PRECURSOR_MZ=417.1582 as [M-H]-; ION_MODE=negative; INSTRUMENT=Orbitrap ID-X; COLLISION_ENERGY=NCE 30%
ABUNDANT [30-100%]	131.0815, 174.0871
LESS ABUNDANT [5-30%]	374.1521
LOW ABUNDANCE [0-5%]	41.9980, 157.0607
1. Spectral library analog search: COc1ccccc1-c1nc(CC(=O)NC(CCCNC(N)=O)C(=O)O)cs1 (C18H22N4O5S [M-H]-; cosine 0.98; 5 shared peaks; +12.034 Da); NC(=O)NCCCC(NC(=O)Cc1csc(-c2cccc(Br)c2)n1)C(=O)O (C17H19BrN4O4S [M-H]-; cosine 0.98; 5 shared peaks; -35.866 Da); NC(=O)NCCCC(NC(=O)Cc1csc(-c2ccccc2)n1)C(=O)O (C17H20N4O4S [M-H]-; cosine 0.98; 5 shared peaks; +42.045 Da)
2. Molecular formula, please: C20H26N4O4S
3. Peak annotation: 374.1521 C19H24N3O3S-, 174.0871 C6H12N3O3-, 131.0815 C5H11N2O2-
4. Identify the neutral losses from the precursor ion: CHNO (isocyanic acid) to 374.1521
5. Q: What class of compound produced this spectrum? Carboxylic acids and derivatives / Amino acids, peptides, and analogues
6. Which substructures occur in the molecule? carboxylic acid; amide; urea; benzene ring; thiazole
7. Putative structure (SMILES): CC(C)c1ccc(-c2nc(CC(=O)NC(CCCNC(N)=O)C(=O)O)cs2)cc1
